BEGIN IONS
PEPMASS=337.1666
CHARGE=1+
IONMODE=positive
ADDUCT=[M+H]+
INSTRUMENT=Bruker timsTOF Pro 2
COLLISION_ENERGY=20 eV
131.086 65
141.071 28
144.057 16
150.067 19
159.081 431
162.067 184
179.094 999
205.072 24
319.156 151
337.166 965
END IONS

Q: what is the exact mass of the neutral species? 336.1586. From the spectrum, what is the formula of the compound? C19H20N4O2. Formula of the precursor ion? C19H21N4O2+. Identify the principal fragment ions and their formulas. 179.094 C8H11N4O+, 162.067 C8H8N3O+, 159.081 C11H11O+. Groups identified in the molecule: amide; benzene ring; furan. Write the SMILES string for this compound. Cc1ccccc1C1CC1C(=O)NCCc1nnc(-c2ccco2)[nH]1.
